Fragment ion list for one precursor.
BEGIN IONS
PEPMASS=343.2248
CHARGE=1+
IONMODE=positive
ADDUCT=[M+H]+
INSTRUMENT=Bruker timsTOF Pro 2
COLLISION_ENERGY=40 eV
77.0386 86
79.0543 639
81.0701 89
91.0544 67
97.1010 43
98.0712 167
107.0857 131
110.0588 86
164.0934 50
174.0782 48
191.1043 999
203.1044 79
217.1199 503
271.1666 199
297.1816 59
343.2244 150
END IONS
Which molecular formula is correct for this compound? C18H26N6O. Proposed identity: 6-(5-amino-3-methyl-1H-pyrazol-1-yl)-N-{3-ethoxyspiro[3.4]octan-1-yl}pyrimidin-4-amine. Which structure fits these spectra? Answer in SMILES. CCOC1CC(Nc2cc(-n3nc(C)cc3N)ncn2)C12CCCC2.
